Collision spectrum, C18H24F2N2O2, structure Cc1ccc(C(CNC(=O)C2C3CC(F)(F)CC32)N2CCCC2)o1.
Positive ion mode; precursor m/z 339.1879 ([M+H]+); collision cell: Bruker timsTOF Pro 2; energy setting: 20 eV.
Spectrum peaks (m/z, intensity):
339.1882 [5] C18H25F2N2O2+; 268.1151 [100] C14H16F2NO2+;
145.0465 [13] C7H7F2O+; 124.0761 [22] C7H10NO+;
72.0808 [3] C4H10N+
CCS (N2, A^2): 183.2
